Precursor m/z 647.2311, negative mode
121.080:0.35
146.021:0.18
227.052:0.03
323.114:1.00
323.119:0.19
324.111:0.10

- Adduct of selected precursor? [2M-H]-
- So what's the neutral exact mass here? 324.1198
- Provide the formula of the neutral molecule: C15H15F3N4O
- SMILES: O=C(c1cccnc1C(F)(F)F)N1CCC(c2ncc[nH]2)CC1
- Instrument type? Bruker timsTOF Pro 2
- Collision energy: 60 eV
- Collision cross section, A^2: 233.9
